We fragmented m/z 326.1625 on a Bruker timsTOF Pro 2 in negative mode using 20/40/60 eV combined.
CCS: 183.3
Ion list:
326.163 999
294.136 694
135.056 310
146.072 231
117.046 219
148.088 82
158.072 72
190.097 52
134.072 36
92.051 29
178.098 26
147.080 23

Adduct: [M-H]-
Precursor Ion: C17H20N5O2-
Fragments: 294.136 C16H16N5O-, 190.097 C10H12N3O-, 158.072 C9H8N3-, 148.088 C8H10N3-, 146.072 C8H8N3-, 135.056 C7H7N2O-, 134.072 C7H8N3-, 117.046 C7H5N2-
Formula: C17H21N5O2
Smiles: n1c(C2CC2)n[nH]c1C1CC(OC)CN1C(=O)c1ccc(C)nc1
